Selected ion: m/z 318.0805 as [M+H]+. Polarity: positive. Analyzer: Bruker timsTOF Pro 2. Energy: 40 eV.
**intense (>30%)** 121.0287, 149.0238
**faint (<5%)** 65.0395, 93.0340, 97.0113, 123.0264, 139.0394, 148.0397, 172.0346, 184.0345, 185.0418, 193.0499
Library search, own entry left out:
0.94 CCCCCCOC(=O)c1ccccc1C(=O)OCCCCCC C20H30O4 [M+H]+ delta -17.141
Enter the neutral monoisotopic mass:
317.0722
Formula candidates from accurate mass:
C16H15NO4S (+3.3 ppm), C14H17F2NOS2 (+4.0 ppm), C9H9F6N5O (+6.6 ppm); 55 CHNOPSFCl formulas within 10 ppm
MolecularFormula:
C16H15NO4S
Precursor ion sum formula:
C16H16NO4S+
Degree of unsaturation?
10
Structure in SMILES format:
O=C(O)c1cccc(C(=O)N2CCOC(c3ccsc3)C2)c1
Compound:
3-[2-(thiophen-3-yl)morpholine-4-carbonyl]benzoic acid
